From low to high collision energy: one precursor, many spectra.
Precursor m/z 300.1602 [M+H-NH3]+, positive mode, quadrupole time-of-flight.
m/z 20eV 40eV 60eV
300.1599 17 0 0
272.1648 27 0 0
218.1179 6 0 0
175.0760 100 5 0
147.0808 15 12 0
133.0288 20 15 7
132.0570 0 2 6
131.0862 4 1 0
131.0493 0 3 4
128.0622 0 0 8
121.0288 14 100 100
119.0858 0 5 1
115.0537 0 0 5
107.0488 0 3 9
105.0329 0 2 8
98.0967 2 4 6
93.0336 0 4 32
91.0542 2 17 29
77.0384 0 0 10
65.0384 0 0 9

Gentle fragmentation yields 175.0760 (C11H11O2+) as the main ion, while stronger fragmentation makes 121.0288 (C7H5O2+) the main ion.
Fragments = 272.1648 C17H22NO2+, 175.0760 C11H11O2+, 147.0808 C10H11O+, 133.0288 C8H5O2+, 121.0288 C7H5O2+, 93.0336 C6H5O+, 91.0542 C7H7+
Formula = C18H24N2O3
Smiles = CN(C(=O)c1ccccc1OCC1CC1)C1(C(N)=O)CCCC1
